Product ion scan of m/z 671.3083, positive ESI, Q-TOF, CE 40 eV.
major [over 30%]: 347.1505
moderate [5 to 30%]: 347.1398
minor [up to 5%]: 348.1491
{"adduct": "[2M+Na]+", "neutral_mass": "324.1586", "formula": "C18H20N4O2"}
